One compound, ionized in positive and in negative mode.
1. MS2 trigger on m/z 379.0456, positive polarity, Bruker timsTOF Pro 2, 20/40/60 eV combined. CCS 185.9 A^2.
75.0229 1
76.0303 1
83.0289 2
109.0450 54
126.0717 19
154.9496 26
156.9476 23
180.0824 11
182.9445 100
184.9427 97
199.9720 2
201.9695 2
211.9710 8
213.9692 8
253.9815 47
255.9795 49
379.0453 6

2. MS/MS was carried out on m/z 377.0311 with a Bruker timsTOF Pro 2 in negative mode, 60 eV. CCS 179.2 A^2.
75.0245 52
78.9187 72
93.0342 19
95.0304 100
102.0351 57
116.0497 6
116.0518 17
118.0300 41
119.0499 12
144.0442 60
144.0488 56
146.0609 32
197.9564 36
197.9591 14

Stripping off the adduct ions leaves 378.0383 from 379.0456 as [M+H]+, 378.0384 from 377.0311 as [M-H]-.
{"formula": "C17H16BrFN2O2", "fragments": "from the [M-H]- precursor, 144.0442 C9H6NO-, 102.0351 C7H4N-, 95.0304 C6H4F-, 78.9187 Br-, 75.0245 C6H3-", "smiles": "O=C(CCNC(=O)c1ccc(Br)cc1)NCc1ccccc1F"}
